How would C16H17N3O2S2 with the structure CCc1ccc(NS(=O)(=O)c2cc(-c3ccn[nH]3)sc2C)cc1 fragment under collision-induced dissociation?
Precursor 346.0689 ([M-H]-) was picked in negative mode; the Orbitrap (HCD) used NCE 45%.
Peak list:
pk 119.0735 15 C8H9N-
pk 120.0812 51 C8H10N-
pk 146.0717 3
pk 149.0171 3 C7H5N2S-
pk 161.0172 5 C8H5N2S-
pk 162.0249 100 C8H6N2S-
pk 163.0327 8 C8H7N2S-
pk 346.0682 14 C16H16N3O2S2-
